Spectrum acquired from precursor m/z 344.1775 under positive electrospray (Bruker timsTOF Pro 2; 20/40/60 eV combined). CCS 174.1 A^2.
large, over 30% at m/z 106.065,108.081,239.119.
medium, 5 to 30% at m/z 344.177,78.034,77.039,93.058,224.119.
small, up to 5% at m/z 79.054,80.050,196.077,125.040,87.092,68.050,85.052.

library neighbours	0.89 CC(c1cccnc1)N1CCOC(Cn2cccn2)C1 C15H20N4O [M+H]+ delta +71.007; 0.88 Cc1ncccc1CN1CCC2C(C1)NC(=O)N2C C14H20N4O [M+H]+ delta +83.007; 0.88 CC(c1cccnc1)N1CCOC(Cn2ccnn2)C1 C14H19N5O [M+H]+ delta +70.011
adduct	[M+H]+
formula	C19H22FN3O2
fragments	239.119 C12H16FN2O2+; 108.081 C7H10N+; 106.065 C7H8N+; 93.058 C6H7N+; 77.039 C6H5+
diagnostic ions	77.039 = phenyl
smiles	c1(F)ccccc1OCC(=O)N1CCN(C(C)c2cccnc2)CC1
